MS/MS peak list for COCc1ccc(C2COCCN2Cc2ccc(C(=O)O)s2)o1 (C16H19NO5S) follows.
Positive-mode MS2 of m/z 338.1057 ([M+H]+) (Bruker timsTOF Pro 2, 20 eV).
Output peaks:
Abundant, above 30% of base peak: 184.044 [C8H10NO2S+]	141.001 [C6H5O2S+]. Less abundant, 5-30%: 186.040. Low abundance, below 5%: 263.038 [C13H11O4S+]	107.050 [C7H7O+]	306.079 [C15H16NO4S+]	123.045 [C7H7O2+]	197.105 [C10H15NO3+].
Ion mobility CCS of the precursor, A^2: 176.1
